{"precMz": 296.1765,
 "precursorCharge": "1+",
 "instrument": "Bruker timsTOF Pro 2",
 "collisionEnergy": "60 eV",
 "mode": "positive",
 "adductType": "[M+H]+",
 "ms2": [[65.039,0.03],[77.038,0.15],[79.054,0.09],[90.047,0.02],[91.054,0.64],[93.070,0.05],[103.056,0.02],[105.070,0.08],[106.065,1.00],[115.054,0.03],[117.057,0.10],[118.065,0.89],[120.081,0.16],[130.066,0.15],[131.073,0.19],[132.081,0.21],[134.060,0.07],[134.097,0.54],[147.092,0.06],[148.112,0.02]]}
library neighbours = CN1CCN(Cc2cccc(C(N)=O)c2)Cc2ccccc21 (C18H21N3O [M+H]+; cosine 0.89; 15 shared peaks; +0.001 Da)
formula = C18H21N3O
fragments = 118.065 C8H8N+; 106.065 C7H8N+; 91.054 C7H7+
groups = amide; tertiary amine; aniline nitrogen; benzene ring
name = 4-[(1-methyl-2,3,4,5-tetrahydro-1H-1,4-benzodiazepin-4-yl)methyl]benzamide
smiles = CN1CCN(Cc2ccc(C(N)=O)cc2)Cc2ccccc21
